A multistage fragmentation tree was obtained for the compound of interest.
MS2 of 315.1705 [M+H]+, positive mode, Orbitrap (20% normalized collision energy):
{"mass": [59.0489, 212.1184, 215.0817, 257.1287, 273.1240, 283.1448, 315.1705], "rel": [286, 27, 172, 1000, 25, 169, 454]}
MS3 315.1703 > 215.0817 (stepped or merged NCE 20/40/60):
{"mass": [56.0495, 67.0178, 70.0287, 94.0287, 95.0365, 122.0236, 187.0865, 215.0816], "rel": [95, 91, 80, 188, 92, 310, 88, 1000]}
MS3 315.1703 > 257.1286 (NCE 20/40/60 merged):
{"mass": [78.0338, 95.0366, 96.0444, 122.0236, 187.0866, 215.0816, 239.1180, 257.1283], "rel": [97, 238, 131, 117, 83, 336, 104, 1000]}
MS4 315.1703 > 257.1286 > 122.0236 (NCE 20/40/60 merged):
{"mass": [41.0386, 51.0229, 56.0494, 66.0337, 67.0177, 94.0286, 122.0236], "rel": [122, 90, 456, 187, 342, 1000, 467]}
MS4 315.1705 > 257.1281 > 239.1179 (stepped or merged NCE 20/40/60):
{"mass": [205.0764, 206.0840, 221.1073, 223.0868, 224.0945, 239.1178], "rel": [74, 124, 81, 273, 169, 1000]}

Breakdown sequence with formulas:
C18H23N2O3+ -(C6H12O)-> C12H11N2O2+
C18H23N2O3+ -(C3H6O)-> C15H17N2O2+ -(C9H13N)-> C6H4NO2+
C18H23N2O3+ -(C3H6O)-> C15H17N2O2+ -(H2O)-> C15H15N2O+
1. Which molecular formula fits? C18H22N2O3
2. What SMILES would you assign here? COCCOc1cc(C(=O)Nc2ccccc2C(C)C)ccn1
